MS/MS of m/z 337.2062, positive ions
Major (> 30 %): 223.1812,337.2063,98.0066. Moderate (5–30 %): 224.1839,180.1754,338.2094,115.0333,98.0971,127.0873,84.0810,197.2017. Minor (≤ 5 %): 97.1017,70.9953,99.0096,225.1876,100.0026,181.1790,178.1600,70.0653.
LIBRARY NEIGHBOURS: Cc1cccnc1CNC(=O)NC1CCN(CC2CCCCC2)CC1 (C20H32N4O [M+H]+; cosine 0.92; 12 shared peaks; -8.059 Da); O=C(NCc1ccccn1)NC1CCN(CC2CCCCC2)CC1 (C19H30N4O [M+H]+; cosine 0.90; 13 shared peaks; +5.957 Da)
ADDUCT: [M+H]+
NEUTRAL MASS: 336.1984
CANDIDATE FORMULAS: C17H28N4OS (+1.6 ppm), C14H29FN4O2S (-1.8 ppm), C22H25FN2 (-3.7 ppm), C13H28N4O6 (-5.8 ppm); 24 CHNOPSFCl formulas within 10 ppm
FORMULA: C17H28N4OS
FRAGMENTS: 223.1812 C13H23N2O+, 180.1754 C12H22N+, 115.0333 C4H7N2S+, 98.0971 C6H12N+, 98.0066 C4H4NS+
DIAGNOSTIC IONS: 84.0810 = tetrahydropyridinium (piperidine type)
GROUPS: tertiary amine; urea; piperidine; thiazole
SMILES: O=C(NCc1cscn1)NC1CCN(CC2CCCCC2)CC1
NAME: 1-[1-(cyclohexylmethyl)piperidin-4-yl]-3-[(1,3-thiazol-4-yl)methyl]urea
INSTRUMENT: Bruker timsTOF Pro 2
COLLISION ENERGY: stepped 20/40/60 eV
CCS: 184.2
